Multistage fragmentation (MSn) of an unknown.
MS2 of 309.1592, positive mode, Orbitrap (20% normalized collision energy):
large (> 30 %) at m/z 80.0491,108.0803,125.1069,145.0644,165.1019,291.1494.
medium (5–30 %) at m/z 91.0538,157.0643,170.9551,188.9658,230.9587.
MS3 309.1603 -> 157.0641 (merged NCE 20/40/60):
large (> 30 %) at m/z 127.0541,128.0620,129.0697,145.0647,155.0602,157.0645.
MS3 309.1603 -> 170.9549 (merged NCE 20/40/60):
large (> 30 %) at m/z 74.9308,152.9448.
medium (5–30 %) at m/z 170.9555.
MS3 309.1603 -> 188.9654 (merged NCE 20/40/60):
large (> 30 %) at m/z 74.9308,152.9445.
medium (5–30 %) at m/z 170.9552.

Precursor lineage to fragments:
C19H21N2O2+ -(C8H12N2O)-> C11H9O+
Adduct	[M+H]+
Formula	C19H20N2O2
Smiles	O=C(COc1ccc2ccccc2c1)NN=CC1CC=CCC1
Name	N'-(3-cyclohexen-1-ylmethylene)-2-(2-naphthyloxy)acetohydrazide
